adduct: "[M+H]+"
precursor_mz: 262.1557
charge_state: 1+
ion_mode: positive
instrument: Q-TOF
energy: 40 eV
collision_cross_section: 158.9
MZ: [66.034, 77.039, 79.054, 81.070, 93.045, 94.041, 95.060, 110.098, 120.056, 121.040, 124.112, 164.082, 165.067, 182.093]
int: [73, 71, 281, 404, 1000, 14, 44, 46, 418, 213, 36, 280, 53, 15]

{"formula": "C14H19N3O2", "fragments": "120.056 C6H6N3+, 93.045 C5H5N2+, 81.070 C6H9+", "smiles": "N1(C(=O)c2cnc(C)cn2)CCOC2(CCCC2)C1"}
